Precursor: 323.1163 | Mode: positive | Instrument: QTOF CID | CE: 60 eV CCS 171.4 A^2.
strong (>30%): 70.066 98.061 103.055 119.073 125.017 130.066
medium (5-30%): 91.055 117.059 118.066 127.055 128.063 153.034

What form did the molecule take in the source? [M+H]+. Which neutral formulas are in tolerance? C16H19ClN2O3 (+1.9 ppm), C11H19ClF4N2O2 (+5.9 ppm), C9H13F3N8O2 (-7.2 ppm); 58 CHNOPSFCl formulas within 10 ppm. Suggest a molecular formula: C16H19ClN2O3. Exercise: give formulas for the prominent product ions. 130.066 C9H8N+, 98.061 C5H8NO+, 70.066 C4H8N+. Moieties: amide; lactam; benzene ring; morpholine; aryl chloride. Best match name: (6R)-6-[2-(3-chlorophenyl)morpholine-4-carbonyl]piperidin-2-one. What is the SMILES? O=C1CCCC(C(=O)N2CCOC(c3cccc(Cl)c3)C2)N1.
